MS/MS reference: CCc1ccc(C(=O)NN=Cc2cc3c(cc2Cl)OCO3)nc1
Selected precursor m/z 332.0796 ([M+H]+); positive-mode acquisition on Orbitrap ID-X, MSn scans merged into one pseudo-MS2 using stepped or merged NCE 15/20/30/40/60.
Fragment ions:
332.0793 100 C16H15ClN3O3+
124.0756 85
152.0706 32
79.0541 31 C6H7+
182.0004 13 C8H5ClNO2+
77.0385 10 C6H5+
95.0490 7 C6H7O+
133.0759 7 C8H9N2+
106.0650 7 C7H8N+
151.0865 7 C8H11N2O+
98.9994 5 C5H4Cl+
134.0600 4 C8H8NO+
118.0524 4 C7H6N2+
154.9893 4 C7H4ClO2+
109.0521 4
90.0337 3 C6H4N+
